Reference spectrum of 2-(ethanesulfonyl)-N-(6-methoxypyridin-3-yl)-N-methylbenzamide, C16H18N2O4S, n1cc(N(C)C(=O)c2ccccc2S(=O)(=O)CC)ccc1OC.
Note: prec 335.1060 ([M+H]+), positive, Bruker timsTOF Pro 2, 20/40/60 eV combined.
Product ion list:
strong (>30%): 168.9962 [C7H5O3S+] 197.0279 [C9H9O3S+]
medium (5-30%): 97.0111 [C5H5S+] 104.0261 [C7H4O+] 105.0357 121.0327 137.0716 [C7H9N2O+] 170.9932 199.0244 335.1066 [C16H19N2O4S+]
weak (<5%): 76.0309 [C6H4+] 77.0385 [C6H5+] 85.0107 113.0061 [C5H5OS+] 122.0476 [C6H6N2O+] 124.0634 [C6H8N2O+] 141.0010 [C6H5O2S+] 151.9932 [C7H4O2S+] 226.0742 [C13H10N2O2+] 241.0976 [C14H13N2O2+]
